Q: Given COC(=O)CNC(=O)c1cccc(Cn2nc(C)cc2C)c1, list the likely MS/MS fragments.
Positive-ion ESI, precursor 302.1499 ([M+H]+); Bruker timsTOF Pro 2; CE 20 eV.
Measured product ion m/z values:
119.0494 ... 8% "C8H7O+"
206.0815 ... 33% "C11H12NO3+"
213.1027 ... 100% "C13H13N2O+"
302.1503 ... 45% "C16H20N3O3+"
